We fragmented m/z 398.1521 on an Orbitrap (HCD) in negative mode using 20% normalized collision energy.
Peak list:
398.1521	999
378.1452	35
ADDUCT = [M-H]-
FORMULA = C22H18FN7
RDBE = 17
GROUPS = aniline nitrogen, benzene ring, pyridine, imidazole, aryl fluoride
SMILES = c1cccc(NCc2nc(-c3ccc4ncnn4c3)c(-c3cccc(C)n3)[nH]2)c1F
NAME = vactosertib
